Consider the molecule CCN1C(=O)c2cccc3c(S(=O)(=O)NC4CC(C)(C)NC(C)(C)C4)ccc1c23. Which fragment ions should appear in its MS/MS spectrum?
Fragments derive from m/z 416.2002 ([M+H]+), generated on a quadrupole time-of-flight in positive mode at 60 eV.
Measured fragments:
81.070, 0.09
84.081, 0.04
123.117, 0.03
153.058, 0.03
156.046, 0.05
168.046, 0.04
181.053, 0.73
184.040, 0.51
196.076, 1.00
197.048, 0.03
212.071, 0.97
Ion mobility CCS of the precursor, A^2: 203.4
